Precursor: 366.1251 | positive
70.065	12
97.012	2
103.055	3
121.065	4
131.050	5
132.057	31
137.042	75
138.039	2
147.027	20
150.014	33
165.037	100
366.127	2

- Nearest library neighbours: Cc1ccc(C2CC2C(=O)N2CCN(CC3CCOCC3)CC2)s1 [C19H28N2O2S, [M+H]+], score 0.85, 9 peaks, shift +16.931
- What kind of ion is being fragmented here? [M+Na]+
- Monoisotopic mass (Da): 343.1354
- What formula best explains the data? C18H21N3O2S
- Assigned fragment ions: 165.037 C9H9OS+, 147.027 C9H7S+, 137.042 C8H9S+, 121.065 C8H9O+, 70.065 C4H8N+
- Compound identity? 5-cyclopropyl-3-{1-[2-(5-methylthiophen-2-yl)cyclopropanecarbonyl]pyrrolidin-2-yl}-1,2,4-oxadiazole
- Propose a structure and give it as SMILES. c1(C2CCCN2C(=O)C2CC2c2ccc(C)s2)noc(C2CC2)n1
- Instrument: Bruker timsTOF Pro 2
- Which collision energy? 40 eV
- Collision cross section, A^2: 197.4
